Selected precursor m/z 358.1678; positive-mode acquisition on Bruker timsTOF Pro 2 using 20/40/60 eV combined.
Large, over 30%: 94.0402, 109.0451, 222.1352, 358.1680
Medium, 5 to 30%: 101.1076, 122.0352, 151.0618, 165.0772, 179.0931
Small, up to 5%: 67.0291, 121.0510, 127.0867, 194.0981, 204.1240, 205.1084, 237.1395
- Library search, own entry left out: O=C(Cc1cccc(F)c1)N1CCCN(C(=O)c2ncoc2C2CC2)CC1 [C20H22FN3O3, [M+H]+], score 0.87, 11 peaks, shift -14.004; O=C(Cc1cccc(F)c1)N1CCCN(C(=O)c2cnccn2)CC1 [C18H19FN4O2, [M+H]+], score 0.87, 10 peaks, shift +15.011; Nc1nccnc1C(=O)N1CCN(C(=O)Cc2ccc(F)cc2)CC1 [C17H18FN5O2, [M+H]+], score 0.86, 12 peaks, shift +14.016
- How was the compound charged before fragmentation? [M+H]+
- Which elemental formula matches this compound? C18H20FN5O2
- Which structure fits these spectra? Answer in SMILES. c1ccc(F)cc1CC(=O)N1CCCN(C(=O)c2nccnc2N)CC1
